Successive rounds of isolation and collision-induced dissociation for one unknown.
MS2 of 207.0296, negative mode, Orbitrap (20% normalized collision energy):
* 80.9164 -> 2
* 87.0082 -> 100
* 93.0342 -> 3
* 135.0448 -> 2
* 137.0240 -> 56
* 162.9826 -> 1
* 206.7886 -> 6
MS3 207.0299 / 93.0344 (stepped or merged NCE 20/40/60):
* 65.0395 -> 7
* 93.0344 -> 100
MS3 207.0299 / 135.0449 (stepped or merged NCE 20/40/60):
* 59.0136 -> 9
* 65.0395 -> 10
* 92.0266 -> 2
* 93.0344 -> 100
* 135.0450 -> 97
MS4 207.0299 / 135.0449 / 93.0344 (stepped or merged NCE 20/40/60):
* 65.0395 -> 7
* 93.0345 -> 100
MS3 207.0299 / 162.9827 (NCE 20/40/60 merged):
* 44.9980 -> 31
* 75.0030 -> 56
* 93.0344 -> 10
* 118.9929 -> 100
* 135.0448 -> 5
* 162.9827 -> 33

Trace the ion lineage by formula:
C10H7O5-, minus C4H2O4 gives C6H5O-
C10H7O5-, minus C2O3 gives C8H7O2-, minus C2H2O gives C6H5O-
Precursor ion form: [M-H]-. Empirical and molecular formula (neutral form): C10H8O5. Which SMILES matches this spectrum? CC(=O)C(=O)Oc1ccccc1C(=O)O.
